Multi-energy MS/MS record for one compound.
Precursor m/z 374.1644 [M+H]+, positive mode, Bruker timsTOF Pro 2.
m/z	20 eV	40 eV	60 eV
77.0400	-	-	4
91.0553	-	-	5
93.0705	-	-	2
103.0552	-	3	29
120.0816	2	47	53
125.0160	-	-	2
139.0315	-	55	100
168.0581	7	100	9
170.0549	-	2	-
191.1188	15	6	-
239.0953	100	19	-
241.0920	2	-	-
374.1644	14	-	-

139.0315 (C8H8Cl+) becomes the base peak at high energy, while 239.0953 (C12H16ClN2O+) holds that role at low energy.
{"formula": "C20H24ClN3O2", "smiles": "Cc1ccc(NC(=O)CN(C)CC(=O)NCCc2ccc(Cl)cc2)cc1"}
